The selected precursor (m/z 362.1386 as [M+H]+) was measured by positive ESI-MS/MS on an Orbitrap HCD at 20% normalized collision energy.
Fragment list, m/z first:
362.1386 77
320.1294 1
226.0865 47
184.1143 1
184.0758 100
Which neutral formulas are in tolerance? C22H19NO4 (-0.2 ppm), C14H29ClFNO2S2 (+0.3 ppm), C12H17F2N7O4 (+0.9 ppm), C13H28ClNO6S (-3.5 ppm); 43 CHNOPSFCl formulas within 5 ppm
What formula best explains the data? C22H19NO4
Can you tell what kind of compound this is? Benzene and substituted derivatives / Diphenylmethanes
Structure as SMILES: CC(=O)Oc1ccc(C(c2ccc(OC(C)=O)cc2)c2ccccn2)cc1
What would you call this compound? bisacodyl
